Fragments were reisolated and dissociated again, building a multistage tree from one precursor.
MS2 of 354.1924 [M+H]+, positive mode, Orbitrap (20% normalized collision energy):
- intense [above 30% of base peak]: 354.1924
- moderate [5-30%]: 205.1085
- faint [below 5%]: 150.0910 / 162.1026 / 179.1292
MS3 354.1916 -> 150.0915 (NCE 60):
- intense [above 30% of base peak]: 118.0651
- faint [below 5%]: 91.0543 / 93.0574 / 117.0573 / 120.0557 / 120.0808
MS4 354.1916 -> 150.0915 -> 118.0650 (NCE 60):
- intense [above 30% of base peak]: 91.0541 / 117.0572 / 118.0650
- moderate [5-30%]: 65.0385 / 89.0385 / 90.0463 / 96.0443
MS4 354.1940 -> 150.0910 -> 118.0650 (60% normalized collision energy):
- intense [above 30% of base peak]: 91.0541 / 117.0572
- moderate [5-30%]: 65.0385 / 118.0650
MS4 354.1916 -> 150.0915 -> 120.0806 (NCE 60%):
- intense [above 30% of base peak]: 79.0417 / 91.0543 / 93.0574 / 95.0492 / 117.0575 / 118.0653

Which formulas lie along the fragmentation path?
C19H24N5O2+ -(C10H12N4O)-> C9H12NO+ -(CH4O)-> C8H8N+
C19H24N5O2+ -(C10H12N4O)-> C9H12NO+ -(CH4O)-> C8H8N+
C19H24N5O2+ -(C10H12N4O)-> C9H12NO+ -(CH2O)-> C8H10N+
1. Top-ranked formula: C19H23N5O2
2. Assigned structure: O=C(NC1CCCN(c2cccnn2)C1)C1CCOC1c1cccnc1
